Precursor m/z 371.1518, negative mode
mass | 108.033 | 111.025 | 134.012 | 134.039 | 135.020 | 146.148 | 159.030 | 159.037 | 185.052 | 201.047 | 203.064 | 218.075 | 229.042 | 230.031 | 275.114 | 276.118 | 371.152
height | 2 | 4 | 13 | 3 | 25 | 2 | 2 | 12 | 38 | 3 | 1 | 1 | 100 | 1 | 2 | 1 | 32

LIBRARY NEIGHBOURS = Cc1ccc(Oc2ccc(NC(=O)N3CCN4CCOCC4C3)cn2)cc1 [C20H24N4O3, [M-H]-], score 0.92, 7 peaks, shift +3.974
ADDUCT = [M-H]-
NEUTRAL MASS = 372.1598
FORMULA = C19H21FN4O3
FRAGMENTS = 229.042 C12H6FN2O2-, 185.052 C11H6FN2-, 135.020 C6H3N2O2-, 134.012 C6H2N2O2-
SMILES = O=C(Nc1ccc(Oc2cccc(F)c2)nc1)N1CCN2CCOCC2C1
NAME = N-[6-(3-fluorophenoxy)pyridin-3-yl]-octahydropyrazino[2,1-c][1,4]oxazine-8-carboxamide
INSTRUMENT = Bruker timsTOF Pro 2
COLLISION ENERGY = 40 eV
CCS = 208.6
